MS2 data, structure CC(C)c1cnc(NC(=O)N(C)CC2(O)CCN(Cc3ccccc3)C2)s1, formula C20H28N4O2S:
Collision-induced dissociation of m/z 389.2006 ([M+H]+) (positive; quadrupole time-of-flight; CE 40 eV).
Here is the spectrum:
#1 84.081[0.037]
#2 91.055[0.201]
#3 143.086[0.023]
#4 154.020[0.037]
#5 160.113[0.382]
#6 169.044[1.000]
#7 172.113[0.024]
#8 190.123[0.055]
#9 221.166[0.319]
CCS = 192.7
